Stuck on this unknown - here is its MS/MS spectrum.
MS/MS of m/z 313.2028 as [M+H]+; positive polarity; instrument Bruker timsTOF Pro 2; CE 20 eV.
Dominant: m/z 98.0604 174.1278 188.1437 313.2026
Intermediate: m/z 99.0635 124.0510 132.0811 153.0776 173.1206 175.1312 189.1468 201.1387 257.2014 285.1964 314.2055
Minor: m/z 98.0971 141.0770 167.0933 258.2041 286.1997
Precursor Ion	C18H25N4O+
Formula	C18H24N4O
Groups	amide; benzene ring; piperidine
Smiles	Cc1c(C(=O)N2CCC(C)(C)C(c3ccccc3)C2)nnn1C
